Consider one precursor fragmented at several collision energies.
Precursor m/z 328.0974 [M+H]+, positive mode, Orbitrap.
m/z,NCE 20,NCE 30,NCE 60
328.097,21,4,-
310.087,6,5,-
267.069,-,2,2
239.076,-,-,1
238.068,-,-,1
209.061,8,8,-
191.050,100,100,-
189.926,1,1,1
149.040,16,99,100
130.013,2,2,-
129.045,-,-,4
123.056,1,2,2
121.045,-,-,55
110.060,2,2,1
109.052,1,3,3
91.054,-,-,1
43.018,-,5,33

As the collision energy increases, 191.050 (C11H8FO2+) gives way to 149.040 (C9H6FO+) as the dominant ion.
- Give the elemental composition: C18H14FNO4
- What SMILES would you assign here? CC(=O)C1=C(O)C(=O)N(c2ccc(O)cc2)C1c1cccc(F)c1
